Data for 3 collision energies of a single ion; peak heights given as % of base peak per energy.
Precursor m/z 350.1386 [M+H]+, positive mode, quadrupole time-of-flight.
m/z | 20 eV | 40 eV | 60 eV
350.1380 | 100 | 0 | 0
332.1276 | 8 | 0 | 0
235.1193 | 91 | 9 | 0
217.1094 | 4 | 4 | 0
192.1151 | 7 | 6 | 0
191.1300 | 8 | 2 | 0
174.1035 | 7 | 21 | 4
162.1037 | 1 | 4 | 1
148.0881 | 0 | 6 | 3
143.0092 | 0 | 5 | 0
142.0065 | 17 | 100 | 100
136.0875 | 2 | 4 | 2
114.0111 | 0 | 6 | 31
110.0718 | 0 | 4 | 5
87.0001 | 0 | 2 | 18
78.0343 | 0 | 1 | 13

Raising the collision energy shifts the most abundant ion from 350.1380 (C16H21ClN5O2+) to 142.0065 (C6H5ClNO+).
{"fragments": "235.1193 C11H15N4O2+; 174.1035 C10H12N3+; 142.0065 C6H5ClNO+; 114.0111 C5H5ClN+; 78.0343 C5H4N+", "formula": "C16H20ClN5O2", "smiles": "Cn1cc(Cl)cc1C(=O)NCC1CCC(c2nc(C3CC3)n[nH]2)O1"}
